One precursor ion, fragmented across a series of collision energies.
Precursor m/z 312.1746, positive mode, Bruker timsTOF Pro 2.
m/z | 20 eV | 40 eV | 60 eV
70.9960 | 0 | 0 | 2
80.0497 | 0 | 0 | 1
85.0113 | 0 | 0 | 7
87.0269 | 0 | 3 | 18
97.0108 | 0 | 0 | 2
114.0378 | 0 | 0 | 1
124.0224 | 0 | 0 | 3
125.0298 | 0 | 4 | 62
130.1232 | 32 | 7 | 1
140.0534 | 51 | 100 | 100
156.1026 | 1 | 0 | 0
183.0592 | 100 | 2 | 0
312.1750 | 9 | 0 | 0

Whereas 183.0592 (C8H11N2OS+) is the most intense fragment under gentle conditions, 140.0534 (C7H10NS+) prevails under harsh ones.
Question: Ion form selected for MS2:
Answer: [M+H]+
Question: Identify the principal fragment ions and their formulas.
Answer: 183.0592 C8H11N2OS+, 140.0534 C7H10NS+, 130.1232 C7H16NO+, 125.0298 C6H7NS+
Question: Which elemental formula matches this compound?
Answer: C15H25N3O2S
Question: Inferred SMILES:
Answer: CCc1cnc(C(C)NC(=O)N2CCOC(C)(CC)C2)s1
